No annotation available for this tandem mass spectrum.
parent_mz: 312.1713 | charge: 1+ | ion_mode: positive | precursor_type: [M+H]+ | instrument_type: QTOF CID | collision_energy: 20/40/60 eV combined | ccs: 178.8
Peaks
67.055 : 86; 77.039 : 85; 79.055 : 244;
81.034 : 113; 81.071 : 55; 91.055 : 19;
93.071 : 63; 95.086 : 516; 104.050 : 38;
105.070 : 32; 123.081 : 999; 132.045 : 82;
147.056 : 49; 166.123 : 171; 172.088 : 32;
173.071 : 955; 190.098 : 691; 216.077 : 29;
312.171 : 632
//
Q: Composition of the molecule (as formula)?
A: C18H21N3O2
Q: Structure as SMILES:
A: O=C(NCCn1ncc2ccccc2c1=O)C1C2CCCCC21
